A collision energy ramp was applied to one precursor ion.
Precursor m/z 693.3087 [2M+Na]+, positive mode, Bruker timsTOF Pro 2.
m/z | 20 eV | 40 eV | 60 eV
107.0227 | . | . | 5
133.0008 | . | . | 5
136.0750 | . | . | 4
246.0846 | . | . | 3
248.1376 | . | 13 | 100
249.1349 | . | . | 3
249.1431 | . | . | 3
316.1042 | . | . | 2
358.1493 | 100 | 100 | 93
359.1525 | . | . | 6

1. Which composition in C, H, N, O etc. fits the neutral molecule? C15H21N5O4
2. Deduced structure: CC(C)c1noc(C(NC(=O)Nc2ccon2)C2CCOCC2)n1
